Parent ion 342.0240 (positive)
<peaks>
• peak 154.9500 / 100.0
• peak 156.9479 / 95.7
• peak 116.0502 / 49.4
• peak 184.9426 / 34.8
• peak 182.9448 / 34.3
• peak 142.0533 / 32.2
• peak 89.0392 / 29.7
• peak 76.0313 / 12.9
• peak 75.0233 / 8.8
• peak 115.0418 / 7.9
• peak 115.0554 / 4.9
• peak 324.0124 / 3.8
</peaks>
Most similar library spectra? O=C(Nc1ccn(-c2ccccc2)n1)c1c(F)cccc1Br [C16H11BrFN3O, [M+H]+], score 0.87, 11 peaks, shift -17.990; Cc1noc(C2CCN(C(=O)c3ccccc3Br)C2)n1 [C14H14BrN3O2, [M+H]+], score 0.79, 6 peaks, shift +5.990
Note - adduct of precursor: [M+H]+
Neutral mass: 341.0164
Composition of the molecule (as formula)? C16H12BrN3O
Report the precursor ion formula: C16H13BrN3O+
Fragment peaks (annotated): 182.9448 C7H4BrO+; 154.9500 C6H4Br+; 142.0533 C9H6N2+
Connectivity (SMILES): c1ccc(C(=O)Nc2ccn(-c3ccccc3)n2)c(Br)c1
MS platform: Bruker timsTOF Pro 2
CE: 60 eV
CCS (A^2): 169.3
